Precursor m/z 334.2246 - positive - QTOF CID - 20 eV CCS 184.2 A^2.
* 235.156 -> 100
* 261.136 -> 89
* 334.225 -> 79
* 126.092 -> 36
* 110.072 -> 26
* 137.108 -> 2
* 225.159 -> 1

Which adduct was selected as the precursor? [M+H]+. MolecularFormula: C17H27N5O2. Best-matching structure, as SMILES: CC(C)CNC(=O)N1CCCC(CC(=O)N2CCn3nccc32)C1.
